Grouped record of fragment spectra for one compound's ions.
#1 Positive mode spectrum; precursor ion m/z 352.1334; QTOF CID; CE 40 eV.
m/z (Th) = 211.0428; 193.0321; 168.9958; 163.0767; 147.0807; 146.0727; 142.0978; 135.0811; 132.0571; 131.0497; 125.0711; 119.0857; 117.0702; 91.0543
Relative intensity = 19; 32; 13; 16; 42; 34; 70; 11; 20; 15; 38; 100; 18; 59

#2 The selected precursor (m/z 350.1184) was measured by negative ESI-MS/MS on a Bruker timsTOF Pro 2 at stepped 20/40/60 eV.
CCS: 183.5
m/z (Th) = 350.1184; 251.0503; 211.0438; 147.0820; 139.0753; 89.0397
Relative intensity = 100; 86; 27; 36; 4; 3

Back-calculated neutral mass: 351.1261 from 352.1334 as [M+H]+, 351.1257 from 350.1184 as [M-H]-.
{"formula": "C16H21N3O4S", "fragments": "from the [M-H]- precursor, 211.0438 C10H11O3S-; 147.0820 C10H11O-; 89.0397 C7H5-", "smiles": "CC(C)Cc1nnc(NS(=O)(=O)c2cccc3c2OC(C)(C)C3)o1", "name": "2,2-dimethyl-N-[5-(2-methylpropyl)-1,3,4-oxadiazol-2-yl]-2,3-dihydro-1-benzofuran-7-sulfonamide"}
